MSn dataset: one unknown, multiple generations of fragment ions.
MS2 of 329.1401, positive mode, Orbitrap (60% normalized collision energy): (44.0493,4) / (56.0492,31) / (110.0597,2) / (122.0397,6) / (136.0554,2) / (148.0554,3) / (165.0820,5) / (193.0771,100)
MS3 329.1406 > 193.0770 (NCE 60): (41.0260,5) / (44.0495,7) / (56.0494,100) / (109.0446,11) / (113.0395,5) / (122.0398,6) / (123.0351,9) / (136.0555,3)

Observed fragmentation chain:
C17H18FN4O2+ -(C7H8N2O)-> C10H10FN2O+
Which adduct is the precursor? [M+H]+
Elemental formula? C17H17FN4O2
Best-matching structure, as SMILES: O=C(CN1CCN(c2ccc(F)cc2)C1=O)NCc1ccccn1
